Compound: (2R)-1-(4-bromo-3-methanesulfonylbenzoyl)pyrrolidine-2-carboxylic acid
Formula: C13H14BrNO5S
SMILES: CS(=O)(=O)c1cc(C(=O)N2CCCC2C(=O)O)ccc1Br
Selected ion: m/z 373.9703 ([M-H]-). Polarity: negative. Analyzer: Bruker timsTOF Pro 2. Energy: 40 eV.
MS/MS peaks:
250.052|96
235.030|150
222.024|119
217.020|319
188.989|367
133.000|203
78.987|143
78.920|1000
Ion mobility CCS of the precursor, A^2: 170.3
